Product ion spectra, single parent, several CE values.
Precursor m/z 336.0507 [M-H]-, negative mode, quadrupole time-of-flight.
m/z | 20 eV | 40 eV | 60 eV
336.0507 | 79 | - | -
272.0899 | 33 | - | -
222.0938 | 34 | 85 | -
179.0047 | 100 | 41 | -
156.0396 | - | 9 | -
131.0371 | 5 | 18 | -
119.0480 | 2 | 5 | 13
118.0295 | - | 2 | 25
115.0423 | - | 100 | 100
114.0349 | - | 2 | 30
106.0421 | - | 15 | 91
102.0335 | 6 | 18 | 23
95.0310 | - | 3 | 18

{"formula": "C16H13F2NO3S", "smiles": "C(c1cccc(C#N)c1)S(=O)(=O)Cc1cccc(OC(F)F)c1"}
